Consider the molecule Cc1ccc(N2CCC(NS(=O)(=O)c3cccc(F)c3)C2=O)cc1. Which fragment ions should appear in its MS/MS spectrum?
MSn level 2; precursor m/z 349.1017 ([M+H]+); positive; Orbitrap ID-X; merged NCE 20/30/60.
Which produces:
m/z 349.102 -- 97; 278.065 -- 13; 190.110 -- 18; 188.094 -- 100; 174.091 -- 31; 162.115 -- 17; 160.063 -- 8; 146.096 -- 7; 144.081 -- 12; 142.996 -- 13; 133.089 -- 10; 130.065 -- 8; 123.035 -- 11; 120.081 -- 63; 119.073 -- 70; 118.065 -- 21; 115.001 -- 13; 113.040 -- 10; 107.073 -- 11; 91.054 -- 14
